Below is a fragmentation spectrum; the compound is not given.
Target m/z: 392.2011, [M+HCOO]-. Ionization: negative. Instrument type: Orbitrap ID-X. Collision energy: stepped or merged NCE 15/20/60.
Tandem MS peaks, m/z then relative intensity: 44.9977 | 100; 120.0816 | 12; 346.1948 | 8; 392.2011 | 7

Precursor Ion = C20H30N3O3S-
Formula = C19H29N3OS
Groups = tertiary amine, urea, thioether, benzene ring, piperidine
Smiles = C1CN(C2CCSC2)CCC1CNC(=O)Nc1ccc(C)c(C)c1
